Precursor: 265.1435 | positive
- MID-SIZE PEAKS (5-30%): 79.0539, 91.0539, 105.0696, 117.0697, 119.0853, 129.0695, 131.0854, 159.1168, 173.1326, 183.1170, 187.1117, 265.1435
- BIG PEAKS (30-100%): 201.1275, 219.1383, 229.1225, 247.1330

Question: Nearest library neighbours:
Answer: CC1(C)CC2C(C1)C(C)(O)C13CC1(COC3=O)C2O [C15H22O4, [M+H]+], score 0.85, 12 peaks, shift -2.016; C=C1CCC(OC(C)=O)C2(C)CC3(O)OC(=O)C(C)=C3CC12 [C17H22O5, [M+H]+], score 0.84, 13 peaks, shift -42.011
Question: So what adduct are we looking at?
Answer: [M+H-H2O]+
Question: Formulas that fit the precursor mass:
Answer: C11H18F4N4 (+0.1 ppm), C15H22O5 (+0.2 ppm), C9H15FN10 (+1.0 ppm), C12H23FO6 (-3.8 ppm), C16H18N4O (-4.5 ppm); 10 CHNOPSFCl formulas within 5 ppm
Question: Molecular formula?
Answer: C15H22O5
Question: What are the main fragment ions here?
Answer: 247.1330 C15H19O3+; 229.1225 C15H17O2+; 219.1383 C14H19O2+; 201.1275 C14H17O+; 183.1170 C14H15+; 131.0854 C10H11+; 105.0696 C8H9+; 91.0539 C7H7+
Question: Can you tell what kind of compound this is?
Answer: Terpene lactones
Question: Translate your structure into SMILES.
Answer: C=C1C(=O)OC2C1CCC(C)C(CCC(=O)O)C2(C)O
Question: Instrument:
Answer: Orbitrap ID-X
Question: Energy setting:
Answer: merged NCE 15/20/60
